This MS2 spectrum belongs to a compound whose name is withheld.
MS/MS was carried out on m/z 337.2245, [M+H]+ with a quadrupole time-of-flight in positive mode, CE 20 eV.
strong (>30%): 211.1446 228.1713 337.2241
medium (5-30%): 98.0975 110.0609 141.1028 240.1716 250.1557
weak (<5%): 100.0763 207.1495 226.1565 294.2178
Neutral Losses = C4H9NO (morpholine) to 250.1557
Formula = C17H28N4O3
Smiles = C1CN(C(=O)NCc2c(C)noc2C)CCC1CN1CCOCC1
Name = N-[(3,5-dimethyl-1,2-oxazol-4-yl)methyl]-4-[(morpholin-4-yl)methyl]piperidine-1-carboxamide
